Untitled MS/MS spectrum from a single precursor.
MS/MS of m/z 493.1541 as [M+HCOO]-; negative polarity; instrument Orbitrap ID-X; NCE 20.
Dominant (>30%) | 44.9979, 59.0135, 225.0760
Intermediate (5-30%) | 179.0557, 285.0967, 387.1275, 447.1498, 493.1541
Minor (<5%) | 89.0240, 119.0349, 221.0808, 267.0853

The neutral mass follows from [M+HCOO]- as 493.1541 - 44.9982 = 448.1559 Da.
Got 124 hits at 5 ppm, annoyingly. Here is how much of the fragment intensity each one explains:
C21H22F2N4O5 +0.2 ppm, 97%
C16H28N6O5S2 -0.8 ppm, 97%
C15H24N6O10 +1.1 ppm, 97%
C19H28O12 -4.9 ppm, 100%
C19H28O12 accounts for the largest share of fragment intensity and is selected (-4.9 ppm, RDBE 6).
Key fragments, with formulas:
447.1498 C19H27O12-, loss of formic acid from the adduct (CH2O2)
387.1275 C17H23O10-, loss of C3H6O4
285.0967 C13H17O7-, loss of C7H12O7
225.0760 C11H13O5-, loss of C9H16O9
179.0557 C6H11O6-, loss of C14H18O8
59.0135 C2H3O2-, loss of C18H26O12; acetate or sugar cross-ring ion
44.9979 CHO2-, loss of C19H28O12
Product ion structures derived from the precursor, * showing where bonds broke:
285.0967 *OC1OC=C(C(=O)OC)C2C(O)CC(C)(OC(C)=O)C12
179.0557 *OC1OC(CO)C(O)C(O)C1O
What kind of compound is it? Terpene glycosides
Confirmed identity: 8-O-Acetyl shanzhiside methyl ester, C19H28O12, COC(=O)C1=COC(OC2OC(CO)C(O)C(O)C2O)C2C1C(O)CC2(C)OC(C)=O
